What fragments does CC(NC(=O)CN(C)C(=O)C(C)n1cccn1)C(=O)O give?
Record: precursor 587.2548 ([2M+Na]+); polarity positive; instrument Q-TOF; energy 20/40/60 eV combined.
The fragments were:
305.1225[100] C12H18N4NaO4+
234.0851[11]
163.0482[5] C6H8N2NaO2+
